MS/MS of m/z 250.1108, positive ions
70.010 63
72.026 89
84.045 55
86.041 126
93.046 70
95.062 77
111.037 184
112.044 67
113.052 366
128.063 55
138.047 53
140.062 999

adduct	[M+H]+
formula	C11H12FN5O
smiles	Cc1cc(=O)[nH]c(CNc2ncnc(C)c2F)n1
instrument	Bruker timsTOF Pro 2
collision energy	60 eV
ccs	155.0
